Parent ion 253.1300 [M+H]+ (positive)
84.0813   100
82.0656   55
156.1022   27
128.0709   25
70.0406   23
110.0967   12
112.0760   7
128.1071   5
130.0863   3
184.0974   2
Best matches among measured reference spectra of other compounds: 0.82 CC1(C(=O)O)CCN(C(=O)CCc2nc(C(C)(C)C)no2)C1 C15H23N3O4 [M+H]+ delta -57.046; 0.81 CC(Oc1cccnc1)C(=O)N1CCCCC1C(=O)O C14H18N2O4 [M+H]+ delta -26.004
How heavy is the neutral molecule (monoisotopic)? 252.1222
Possible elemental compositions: C11H16N4O3 (+1.9 ppm), C8H17FN4O4 (-2.6 ppm), C9H18F2N4S (+2.8 ppm), C10H20O7 (+7.2 ppm); 11 CHNOPSFCl formulas within 10 ppm
Which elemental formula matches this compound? C11H16N4O3
Which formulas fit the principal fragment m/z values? 156.1022 C8H14NO2+, 84.0813 C5H10N+, 82.0656 C5H8N+
Class-specific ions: 84.0813 = tetrahydropyridinium (piperidine type)
Canonical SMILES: CC(C(=O)N1CCCCC1C(=O)O)n1cncn1
Which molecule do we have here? 1-[2-(1H-1,2,4-triazol-1-yl)propanoyl]piperidine-2-carboxylic acid
Which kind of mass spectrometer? Bruker timsTOF Pro 2
Collision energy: 40 eV
